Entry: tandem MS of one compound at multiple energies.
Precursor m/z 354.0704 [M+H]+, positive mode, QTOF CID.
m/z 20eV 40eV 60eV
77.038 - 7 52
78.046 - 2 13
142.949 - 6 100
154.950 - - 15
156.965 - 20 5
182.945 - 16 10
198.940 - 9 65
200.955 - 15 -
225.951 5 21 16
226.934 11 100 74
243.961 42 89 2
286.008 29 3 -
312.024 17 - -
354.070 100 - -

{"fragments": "312.024 C13H15BrNO3+, 286.008 C11H13BrNO3+, 243.961 C8H7BrNO3+, 226.934 C8H4BrO3+, 225.951 C8H5BrNO2+, 200.955 C7H6BrO2+, 198.940 C7H4BrO2+, 182.945 C7H4BrO+", "formula": "C16H20BrNO3", "smiles": "CC(C)N(CC1CCC1)C(=O)c1cc(Br)cc(C(=O)O)c1"}
